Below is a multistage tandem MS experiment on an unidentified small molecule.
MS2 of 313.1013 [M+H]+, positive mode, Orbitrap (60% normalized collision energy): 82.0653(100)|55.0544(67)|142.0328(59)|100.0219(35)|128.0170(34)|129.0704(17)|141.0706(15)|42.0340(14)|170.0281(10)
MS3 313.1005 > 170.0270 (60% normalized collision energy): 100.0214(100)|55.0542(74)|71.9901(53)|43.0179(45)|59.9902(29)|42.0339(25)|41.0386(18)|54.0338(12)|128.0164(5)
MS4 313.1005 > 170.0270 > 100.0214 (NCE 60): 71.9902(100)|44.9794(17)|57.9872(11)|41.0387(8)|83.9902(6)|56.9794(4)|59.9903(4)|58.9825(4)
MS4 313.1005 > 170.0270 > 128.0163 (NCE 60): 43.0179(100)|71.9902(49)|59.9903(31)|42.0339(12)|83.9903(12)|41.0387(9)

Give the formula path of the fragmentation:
C17H17N2O2S+ -(C10H9N)-> C7H8NO2S+ -(C3H2O2)-> C4H6NS+
C17H17N2O2S+ -(C10H9N)-> C7H8NO2S+ -(C2H2O)-> C5H6NOS+
FORMULA	C17H16N2O2S
NAME	2-[(4,5-dimethyl-1,3-oxazol-2-yl)sulfanyl]-N-(1-naphthyl)acetamide
SMILES	Cc1nc(SCC(=O)Nc2cccc3ccccc23)oc1C
